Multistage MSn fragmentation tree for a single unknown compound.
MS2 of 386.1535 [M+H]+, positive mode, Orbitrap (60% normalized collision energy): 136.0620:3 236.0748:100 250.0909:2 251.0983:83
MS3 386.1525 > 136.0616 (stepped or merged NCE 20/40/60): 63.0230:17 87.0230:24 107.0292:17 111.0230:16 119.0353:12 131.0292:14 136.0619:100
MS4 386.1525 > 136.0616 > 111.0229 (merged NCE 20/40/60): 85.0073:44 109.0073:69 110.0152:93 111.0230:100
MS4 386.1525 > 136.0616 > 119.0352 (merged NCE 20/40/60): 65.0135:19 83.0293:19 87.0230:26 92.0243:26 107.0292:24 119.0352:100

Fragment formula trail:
C21H17FN7+ -(C16H11FN2)-> C5H6N5+ -(H3N)-> C5H3N4+
1. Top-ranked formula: C21H16FN7
2. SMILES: CC(Nc1ncnc2nc[nH]c12)c1cc2ccc(F)cc2nc1-c1ccccn1
